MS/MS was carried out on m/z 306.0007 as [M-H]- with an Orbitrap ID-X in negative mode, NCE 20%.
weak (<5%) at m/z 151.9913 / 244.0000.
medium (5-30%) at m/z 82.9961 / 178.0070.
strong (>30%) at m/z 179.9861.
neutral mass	307.0070
formula	C14H10ClNO3S
fragments	179.9861 C8H3ClNO2-, 178.0070 C9H5ClNO-, 151.9913 C7H3ClNO-, 82.9961 C4H3S-
smiles	O=C(CC1(O)C(=O)Nc2ccc(Cl)cc21)c1cccs1
